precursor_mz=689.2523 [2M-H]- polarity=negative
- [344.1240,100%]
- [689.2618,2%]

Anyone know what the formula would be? C15H18F3N3O3. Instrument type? Bruker timsTOF Pro 2. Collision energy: 20 eV. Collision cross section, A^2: 251.2.
